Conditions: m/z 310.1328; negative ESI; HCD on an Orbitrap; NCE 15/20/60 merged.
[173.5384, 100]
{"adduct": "[M+Cl]-", "formula": "C15H21N3O2"}
